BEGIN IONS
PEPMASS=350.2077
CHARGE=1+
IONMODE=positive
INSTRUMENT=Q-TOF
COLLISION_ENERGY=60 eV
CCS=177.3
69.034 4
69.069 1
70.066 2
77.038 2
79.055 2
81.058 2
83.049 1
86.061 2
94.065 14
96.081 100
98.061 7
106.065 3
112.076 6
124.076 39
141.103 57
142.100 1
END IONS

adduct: [M+H]+
neutral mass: 349.2002
formula: C18H27N3O4
rdbe: 7
groups: amide; methoxy; tertiary amine; benzene ring; pyrrolidine
smiles: O=C(NCCc1ccc(OC)c(OC)c1)C(C)N1CCC(C(N)=O)C1
